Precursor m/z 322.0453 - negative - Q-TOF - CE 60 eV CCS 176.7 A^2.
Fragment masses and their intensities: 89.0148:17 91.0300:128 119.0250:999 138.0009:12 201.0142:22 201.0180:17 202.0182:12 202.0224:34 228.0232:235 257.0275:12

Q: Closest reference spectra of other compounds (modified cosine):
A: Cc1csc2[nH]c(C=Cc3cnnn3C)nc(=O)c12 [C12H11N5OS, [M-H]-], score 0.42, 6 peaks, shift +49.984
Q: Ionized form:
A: [M-H]-
Q: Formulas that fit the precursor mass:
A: C8H16ClF2N3O4S (+2.4 ppm), C10H7F2N9S (+3.9 ppm), C14H11F2N3O2S (-4.4 ppm), C10H14ClF4NO4 (-6.7 ppm), C11H9N5O7 (+7.4 ppm); 84 CHNOPSFCl formulas within 10 ppm
Q: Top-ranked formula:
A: C14H11F2N3O2S
Q: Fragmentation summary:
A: 228.0232 C11H6N3OS-
Q: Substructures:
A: pyridine; thiophene; pyrimidine
Q: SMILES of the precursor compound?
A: Cc1csc2nc(-c3ccc(OCC(F)F)cn3)[nH]c(=O)c12
Q: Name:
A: 2-[5-(2,2-difluoroethoxy)pyridin-2-yl]-5-methyl-3H,4H-thieno[2,3-d]pyrimidin-4-one
